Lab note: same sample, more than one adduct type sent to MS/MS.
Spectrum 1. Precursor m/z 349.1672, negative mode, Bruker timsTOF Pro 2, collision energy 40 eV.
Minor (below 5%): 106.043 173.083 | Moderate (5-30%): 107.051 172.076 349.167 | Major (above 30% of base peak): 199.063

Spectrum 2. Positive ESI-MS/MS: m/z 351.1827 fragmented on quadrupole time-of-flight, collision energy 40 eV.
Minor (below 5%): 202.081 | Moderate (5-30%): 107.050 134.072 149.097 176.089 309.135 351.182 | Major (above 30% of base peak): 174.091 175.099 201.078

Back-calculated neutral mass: 350.1745 from 349.1672 as [M-H]-; 350.1754 from 351.1827 as [M+H]+.
formula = C20H22N4O2
fragments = from the [M-H]- precursor, 199.063 C10H7N4O-, 172.076 C11H10NO-, 107.051 C7H7O-
smiles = CCCOc1cccc(CC(=O)Nc2ccc(-c3nc(C)n[nH]3)cc2)c1
